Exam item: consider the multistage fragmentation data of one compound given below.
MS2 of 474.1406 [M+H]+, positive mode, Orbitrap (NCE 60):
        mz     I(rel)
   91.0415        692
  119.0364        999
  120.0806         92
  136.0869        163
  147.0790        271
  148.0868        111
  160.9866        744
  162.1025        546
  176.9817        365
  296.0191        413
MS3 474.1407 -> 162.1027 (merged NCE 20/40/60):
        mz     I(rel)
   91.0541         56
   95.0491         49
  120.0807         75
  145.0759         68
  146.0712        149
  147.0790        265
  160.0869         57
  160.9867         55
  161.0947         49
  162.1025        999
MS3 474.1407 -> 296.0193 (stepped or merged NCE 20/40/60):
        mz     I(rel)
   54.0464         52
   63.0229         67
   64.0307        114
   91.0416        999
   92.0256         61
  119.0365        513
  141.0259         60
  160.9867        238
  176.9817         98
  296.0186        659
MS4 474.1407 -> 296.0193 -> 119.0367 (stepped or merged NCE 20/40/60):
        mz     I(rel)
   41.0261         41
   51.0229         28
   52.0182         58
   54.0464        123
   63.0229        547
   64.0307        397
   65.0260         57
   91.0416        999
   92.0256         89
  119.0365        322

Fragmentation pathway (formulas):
C22H22F2N5O3S+ -(C13H10F2N2O3S)-> C9H12N3+
C22H22F2N5O3S+ -(C9H14N4)-> C13H8F2NO3S+ -(C6H3F2O2S)-> C7H5NO+
{"formula": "C22H21F2N5O3S", "smiles": "Nc1nccc(C2CCCN(C(=O)c3cccc(NS(=O)(=O)c4ccc(F)c(F)c4)c3)C2)n1"}
